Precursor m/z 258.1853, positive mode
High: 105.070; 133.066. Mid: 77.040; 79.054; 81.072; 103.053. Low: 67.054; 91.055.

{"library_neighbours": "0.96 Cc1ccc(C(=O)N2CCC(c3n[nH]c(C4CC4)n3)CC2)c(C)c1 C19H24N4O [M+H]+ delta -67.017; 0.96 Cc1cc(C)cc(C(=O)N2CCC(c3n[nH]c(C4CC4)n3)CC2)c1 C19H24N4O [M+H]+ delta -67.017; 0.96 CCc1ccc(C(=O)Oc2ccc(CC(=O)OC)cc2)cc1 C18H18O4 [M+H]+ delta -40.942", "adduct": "[M+H-NH3]+", "neutral_mass": "274.2045", "candidate_formulas": "C17H26N2O (+0.2 ppm), C14H27FN2O2 (-4.0 ppm), C10H23FN8 (+5.8 ppm), C16H31ClO (-6.5 ppm); 5 CHNOPSFCl formulas within 10 ppm", "formula": "C17H26N2O", "fragments": "133.066 C9H9O+, 105.070 C8H9+, 77.040 C6H5+", "groups": "amide; primary amine; benzene ring", "smiles": "CCc1ccccc1C(=O)NCC1CCC(CN)CC1", "instrument": "Bruker timsTOF Pro 2", "collision_energy": "40 eV", "ccs": "164.7"}
